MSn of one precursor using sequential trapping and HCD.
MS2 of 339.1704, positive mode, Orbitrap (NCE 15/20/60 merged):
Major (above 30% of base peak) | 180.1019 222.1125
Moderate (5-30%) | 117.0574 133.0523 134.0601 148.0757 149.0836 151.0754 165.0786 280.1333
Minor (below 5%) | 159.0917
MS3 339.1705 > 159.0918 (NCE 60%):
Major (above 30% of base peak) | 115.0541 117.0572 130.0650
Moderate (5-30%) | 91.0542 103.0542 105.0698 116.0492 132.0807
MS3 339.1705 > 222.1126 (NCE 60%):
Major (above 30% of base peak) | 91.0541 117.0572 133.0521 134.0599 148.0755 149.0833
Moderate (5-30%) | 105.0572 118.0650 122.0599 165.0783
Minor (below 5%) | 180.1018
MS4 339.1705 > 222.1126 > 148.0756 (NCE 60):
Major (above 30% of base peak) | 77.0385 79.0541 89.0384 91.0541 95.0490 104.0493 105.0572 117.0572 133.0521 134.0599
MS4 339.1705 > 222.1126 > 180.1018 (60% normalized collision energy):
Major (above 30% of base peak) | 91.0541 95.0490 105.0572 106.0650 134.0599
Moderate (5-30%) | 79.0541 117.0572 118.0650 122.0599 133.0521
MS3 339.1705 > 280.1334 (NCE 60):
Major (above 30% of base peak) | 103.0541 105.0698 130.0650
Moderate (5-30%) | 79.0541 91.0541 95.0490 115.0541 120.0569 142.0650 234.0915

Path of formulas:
C20H23N2O3+ -(C10H12O3)-> C10H11N2+
C20H23N2O3+ -(C8H7N)-> C12H16NO3+ -(C3H6O2)-> C9H10NO+
C20H23N2O3+ -(C8H7N)-> C12H16NO3+ -(C2H2O)-> C10H14NO2+
C20H23N2O3+ -(C2H5NO)-> C18H18NO2+
ADDUCT	[M+H]+
FORMULA	C20H22N2O3
SMILES	COc1cccc(C(CNC(C)=O)c2c[nH]c3ccccc23)c1OC
